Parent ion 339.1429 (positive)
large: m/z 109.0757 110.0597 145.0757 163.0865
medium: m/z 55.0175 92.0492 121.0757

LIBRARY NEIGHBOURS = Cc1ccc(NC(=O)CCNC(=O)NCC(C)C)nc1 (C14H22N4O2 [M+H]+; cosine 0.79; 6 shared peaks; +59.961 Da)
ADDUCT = [M+H]+
NEUTRAL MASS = 338.1354
FORMULA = C16H17F3N4O
SMILES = Cc1ccnc(NC(=O)CCn2nc(C(F)(F)F)cc2C2CC2)c1
INSTRUMENT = Orbitrap ID-X
COLLISION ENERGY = 60% (normalized)
